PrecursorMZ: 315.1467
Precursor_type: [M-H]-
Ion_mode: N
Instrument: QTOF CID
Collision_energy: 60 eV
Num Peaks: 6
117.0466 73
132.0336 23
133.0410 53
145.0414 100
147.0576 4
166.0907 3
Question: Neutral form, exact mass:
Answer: 316.1535
Question: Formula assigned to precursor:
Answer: C16H19N4O3-
Question: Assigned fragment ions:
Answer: 147.0576 C8H7N2O-; 145.0414 C8H5N2O-; 133.0410 C7H5N2O-; 132.0336 C7H4N2O-; 117.0466 C7H5N2-
Question: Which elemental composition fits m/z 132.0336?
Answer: C7H4N2O-
Question: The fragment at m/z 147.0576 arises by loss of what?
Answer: C8H12N2O2
Question: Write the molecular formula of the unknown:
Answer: C16H20N4O3
Question: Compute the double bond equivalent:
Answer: 9
Question: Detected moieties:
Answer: amide, benzene ring, imidazole
Question: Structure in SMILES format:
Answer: O=c1[nH]c2ccccc2n1CC(=O)N(CC(N)=O)C1CCCC1
